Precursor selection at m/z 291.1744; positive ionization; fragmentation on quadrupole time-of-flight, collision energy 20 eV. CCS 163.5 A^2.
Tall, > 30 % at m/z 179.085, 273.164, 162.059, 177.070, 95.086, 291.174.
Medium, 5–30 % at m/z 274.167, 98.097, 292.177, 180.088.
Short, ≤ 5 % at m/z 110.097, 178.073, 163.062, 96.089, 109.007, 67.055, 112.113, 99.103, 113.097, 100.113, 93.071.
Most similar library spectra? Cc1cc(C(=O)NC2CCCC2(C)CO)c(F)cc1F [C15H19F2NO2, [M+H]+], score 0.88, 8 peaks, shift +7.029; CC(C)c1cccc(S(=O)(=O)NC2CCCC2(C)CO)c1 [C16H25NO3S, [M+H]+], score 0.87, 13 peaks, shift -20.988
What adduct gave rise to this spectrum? [M+H]+
Exact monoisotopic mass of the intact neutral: 290.1664
Formula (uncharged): C13H26N2O3S
Assigned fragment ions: 273.164 C13H25N2O2S+; 179.085 C6H15N2O2S+; 177.070 C6H13N2O2S+; 162.059 C6H12NO2S+; 95.086 C7H11+
functional_groups: alcohol; sulfonamide
What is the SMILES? CC1(CO)CCCC1NS(=O)(=O)N1CCCCCC1
